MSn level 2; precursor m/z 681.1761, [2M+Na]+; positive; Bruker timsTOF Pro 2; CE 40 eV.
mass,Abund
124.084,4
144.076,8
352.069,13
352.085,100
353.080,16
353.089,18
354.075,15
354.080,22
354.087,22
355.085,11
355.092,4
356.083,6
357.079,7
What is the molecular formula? C16H21Cl2NO2. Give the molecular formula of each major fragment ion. 124.084 C6H13NaO+. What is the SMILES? O=C(NC(CCO)C1CCCCC1)c1ccc(Cl)cc1Cl. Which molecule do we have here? 2,4-dichloro-N-(1-cyclohexyl-3-hydroxypropyl)benzamide.
